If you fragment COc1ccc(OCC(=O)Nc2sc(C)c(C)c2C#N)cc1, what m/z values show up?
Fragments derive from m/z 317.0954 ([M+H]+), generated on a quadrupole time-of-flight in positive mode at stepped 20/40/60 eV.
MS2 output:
77.0385:35 = C6H5+
107.0496:26 = C7H7O+
109.0291:24 = C6H5O2+
109.0649:31 = C7H9O+
124.0520:25 = C7H8O2+
137.0599:100 = C8H9O2+
153.0484:18 = C7H9N2S+
165.0487:32 = C8H9N2S+
